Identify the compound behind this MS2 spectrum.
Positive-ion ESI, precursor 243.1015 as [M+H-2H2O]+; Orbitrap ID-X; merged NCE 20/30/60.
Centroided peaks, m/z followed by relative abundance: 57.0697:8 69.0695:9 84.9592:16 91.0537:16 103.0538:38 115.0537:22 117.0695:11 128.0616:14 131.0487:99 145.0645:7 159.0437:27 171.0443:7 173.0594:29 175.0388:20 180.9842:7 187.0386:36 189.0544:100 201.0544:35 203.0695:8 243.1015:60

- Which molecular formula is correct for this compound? C15H18O5
- Which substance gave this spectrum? Meranzin
- Deduced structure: COc1ccc2ccc(=O)oc2c1CC(O)C(C)(C)O
- Source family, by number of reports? Rutaceae
